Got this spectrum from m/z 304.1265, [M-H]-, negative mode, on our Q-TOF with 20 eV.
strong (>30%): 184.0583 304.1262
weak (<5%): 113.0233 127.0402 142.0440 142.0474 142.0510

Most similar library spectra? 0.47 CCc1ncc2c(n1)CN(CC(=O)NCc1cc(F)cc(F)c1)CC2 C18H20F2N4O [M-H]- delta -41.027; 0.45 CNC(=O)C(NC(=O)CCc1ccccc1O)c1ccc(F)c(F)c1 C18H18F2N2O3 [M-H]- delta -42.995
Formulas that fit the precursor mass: C16H17F2N3O (-0.6 ppm), C10H19N5O6 (+0.8 ppm), C14H19N5OS (+9.0 ppm), C9H20N7O3P (-9.0 ppm); 27 CHNOPSFCl formulas within 10 ppm
Provide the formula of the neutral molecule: C16H17F2N3O
Major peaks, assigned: 184.0583 C9H8F2NO-; 142.0474 C7H6F2N-
DBE: 9
Which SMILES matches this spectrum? c1(C(C)NCC(=O)NCc2cc(F)cc(F)c2)ccncc1
